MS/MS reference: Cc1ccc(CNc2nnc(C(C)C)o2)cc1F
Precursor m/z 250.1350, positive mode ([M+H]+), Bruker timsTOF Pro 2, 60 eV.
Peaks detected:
- s >30%: 77.0385; 103.0546; 123.0608
- m 5-30%: 75.0228; 95.0293; 97.0450; 101.0387; 102.0463
Ion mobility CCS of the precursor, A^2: 158.3
